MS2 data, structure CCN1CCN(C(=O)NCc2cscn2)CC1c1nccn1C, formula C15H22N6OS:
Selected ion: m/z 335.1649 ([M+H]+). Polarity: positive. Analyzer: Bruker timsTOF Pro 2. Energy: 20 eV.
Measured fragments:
strong (>30%): 83.0605 [C4H7N2+] 113.1076 [C6H13N2+] 195.1612 [C10H19N4+] 253.1125 [C11H17N4OS+] 335.1653 [C15H23N6OS+]
medium (5-30%): 221.1406 [C11H17N4O+] 255.1101
weak (<5%): 141.0125 [C5H5N2OS+]
